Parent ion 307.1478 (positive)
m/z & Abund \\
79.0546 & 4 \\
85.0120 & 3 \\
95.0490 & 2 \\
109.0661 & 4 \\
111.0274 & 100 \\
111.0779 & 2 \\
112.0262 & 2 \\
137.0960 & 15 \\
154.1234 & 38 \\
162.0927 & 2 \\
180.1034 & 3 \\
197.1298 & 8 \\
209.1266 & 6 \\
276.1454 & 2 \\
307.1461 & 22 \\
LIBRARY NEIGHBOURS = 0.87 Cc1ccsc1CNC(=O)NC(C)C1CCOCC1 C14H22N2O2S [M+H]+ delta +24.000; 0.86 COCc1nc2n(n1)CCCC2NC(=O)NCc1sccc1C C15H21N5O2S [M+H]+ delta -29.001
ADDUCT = [M+H]+
CANDIDATE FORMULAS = C16H22N2O2S (+1.1 ppm), C9H22N8S2 (-1.2 ppm), C14H24FO4P (+2.9 ppm); 34 CHNOPSFCl formulas within 10 ppm
FORMULA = C16H22N2O2S
FRAGMENTS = 197.1298 C10H17N2O2+; 154.1234 C9H16NO+; 137.0960 C9H13O+; 111.0274 C6H7S+; 109.0661 C7H9O+
SMILES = Cc1ccc(CNC(=O)NC2C3CCOC3C23CCC3)s1
INSTRUMENT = Bruker timsTOF Pro 2
COLLISION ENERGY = 20 eV
CCS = 171.2
